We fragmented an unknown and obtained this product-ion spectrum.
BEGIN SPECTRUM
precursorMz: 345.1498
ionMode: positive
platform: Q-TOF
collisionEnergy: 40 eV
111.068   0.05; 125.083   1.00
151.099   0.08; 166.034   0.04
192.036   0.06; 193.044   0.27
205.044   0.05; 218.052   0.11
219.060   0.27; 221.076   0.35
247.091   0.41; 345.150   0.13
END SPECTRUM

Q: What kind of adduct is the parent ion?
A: [M+H]+
Q: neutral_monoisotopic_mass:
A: 344.1419
Q: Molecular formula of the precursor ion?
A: C16H21N6OS+
Q: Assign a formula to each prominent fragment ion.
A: 247.091 C13H15N2OS+; 221.076 C11H13N2OS+; 125.083 C5H9N4+
Q: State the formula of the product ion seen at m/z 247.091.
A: C13H15N2OS+
Q: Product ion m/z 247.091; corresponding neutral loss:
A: C3H6N4
Q: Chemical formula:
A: C16H20N6OS
Q: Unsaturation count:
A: 10
Q: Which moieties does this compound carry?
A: aniline nitrogen, benzene ring, piperazine, thiazole
Q: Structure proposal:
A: CCOc1ccc2nc(N3CCN(c4nncn4C)CC3)sc2c1
